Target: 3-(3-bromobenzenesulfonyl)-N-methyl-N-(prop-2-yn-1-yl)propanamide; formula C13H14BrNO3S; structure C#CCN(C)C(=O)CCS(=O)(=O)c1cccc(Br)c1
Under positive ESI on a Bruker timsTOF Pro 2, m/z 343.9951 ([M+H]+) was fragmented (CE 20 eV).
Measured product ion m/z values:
124.076 23 C7H10NO+; 202.917 100 C6H4BrOS+; 274.938 15 C9H8BrO3S+; 343.995 25 C13H15BrNO3S+
CCS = 169.7
